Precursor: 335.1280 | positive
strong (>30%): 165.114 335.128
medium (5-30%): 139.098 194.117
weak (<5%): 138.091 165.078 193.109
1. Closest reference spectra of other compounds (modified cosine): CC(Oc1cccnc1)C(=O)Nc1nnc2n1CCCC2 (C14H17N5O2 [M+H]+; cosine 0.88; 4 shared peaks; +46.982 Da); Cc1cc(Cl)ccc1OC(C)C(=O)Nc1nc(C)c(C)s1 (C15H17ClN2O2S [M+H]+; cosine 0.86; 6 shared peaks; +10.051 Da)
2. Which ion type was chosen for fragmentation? [M+H]+
3. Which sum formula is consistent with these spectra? C16H19ClN4O2
4. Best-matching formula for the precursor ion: C16H20ClN4O2+
5. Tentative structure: Cc1ccc(Cl)c(OC(C)C(=O)Nc2nnc3n2CCCC3)c1
6. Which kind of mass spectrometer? Bruker timsTOF Pro 2
7. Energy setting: 20 eV
